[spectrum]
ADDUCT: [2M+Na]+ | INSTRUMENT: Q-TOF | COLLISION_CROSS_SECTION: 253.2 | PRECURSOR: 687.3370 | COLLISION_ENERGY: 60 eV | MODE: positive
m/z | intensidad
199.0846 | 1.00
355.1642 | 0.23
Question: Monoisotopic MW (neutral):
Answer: 332.1736
Question: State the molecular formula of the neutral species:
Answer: C18H24N2O4
Question: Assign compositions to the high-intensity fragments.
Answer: 199.0846 C10H12N2NaO+
Question: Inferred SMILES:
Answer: OC(=O)C(CC)(CC)CC(=O)Nc1cccc(N2CCCC2=O)c1
